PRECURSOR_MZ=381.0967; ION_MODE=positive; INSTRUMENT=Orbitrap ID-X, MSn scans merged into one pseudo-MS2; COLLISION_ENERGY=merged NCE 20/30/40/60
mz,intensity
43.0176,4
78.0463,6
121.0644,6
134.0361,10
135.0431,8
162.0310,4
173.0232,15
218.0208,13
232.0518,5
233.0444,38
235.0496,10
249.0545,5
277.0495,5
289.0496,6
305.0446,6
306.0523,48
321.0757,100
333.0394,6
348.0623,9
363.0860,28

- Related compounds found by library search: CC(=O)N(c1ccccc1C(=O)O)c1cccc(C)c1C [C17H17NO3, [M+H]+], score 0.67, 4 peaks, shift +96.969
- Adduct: [M+H-H2O]+
- Which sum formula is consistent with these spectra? C21H18O8
- Key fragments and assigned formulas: 363.0860 C21H15O6+, 321.0757 C19H13O5+, 306.0523 C18H10O5+, 233.0444 C12H9O5+, 173.0232 C10H5O3+
- Pathway/superclass/class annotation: Polyketides; Polycyclic aromatic polyketides
- Structure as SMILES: COc1cccc2c1C(=O)c1c(O)c3c(c(O)c1C2=O)CC(O)(C(C)=O)CC3O
- What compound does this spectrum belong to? Daunomycinone
